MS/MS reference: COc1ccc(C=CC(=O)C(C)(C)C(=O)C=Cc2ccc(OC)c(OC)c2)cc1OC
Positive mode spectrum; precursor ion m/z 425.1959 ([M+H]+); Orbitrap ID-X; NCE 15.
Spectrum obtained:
| m/z | rel. int. | ion |
|---|---|---|
| 175.0756 | 4 | C11H11O2+ |
| 191.0702 | 100 | C11H11O3+ |
| 217.0861 | 2 | C13H13O3+ |
| 287.1281 | 20 | C17H19O4+ |
